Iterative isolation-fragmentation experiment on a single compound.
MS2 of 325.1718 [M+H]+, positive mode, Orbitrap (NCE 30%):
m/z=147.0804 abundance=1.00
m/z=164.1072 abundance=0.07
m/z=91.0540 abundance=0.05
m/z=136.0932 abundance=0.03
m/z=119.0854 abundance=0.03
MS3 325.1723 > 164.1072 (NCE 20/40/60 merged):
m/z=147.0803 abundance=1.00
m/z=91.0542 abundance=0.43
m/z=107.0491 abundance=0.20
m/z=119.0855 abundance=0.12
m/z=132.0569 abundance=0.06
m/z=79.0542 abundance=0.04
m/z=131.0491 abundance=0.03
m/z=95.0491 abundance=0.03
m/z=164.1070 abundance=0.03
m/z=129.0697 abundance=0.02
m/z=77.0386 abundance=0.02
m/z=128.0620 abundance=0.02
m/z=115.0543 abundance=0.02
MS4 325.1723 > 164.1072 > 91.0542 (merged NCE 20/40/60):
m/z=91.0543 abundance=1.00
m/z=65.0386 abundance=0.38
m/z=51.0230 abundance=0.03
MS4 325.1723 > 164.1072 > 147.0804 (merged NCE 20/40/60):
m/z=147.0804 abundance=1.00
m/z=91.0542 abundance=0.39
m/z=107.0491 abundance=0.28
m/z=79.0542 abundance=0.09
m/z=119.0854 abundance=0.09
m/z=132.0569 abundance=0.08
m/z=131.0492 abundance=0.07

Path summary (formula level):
C17H23F2N2O2+ -(C7H9F2NO)-> C10H14NO+ -(C3H7NO)-> C7H7+
C17H23F2N2O2+ -(C7H9F2NO)-> C10H14NO+ -(H3N)-> C10H11O+
formula	C17H22F2N2O2
smiles	O=C(NCC1CCOc2ccccc21)NC1CCC(F)(F)CC1
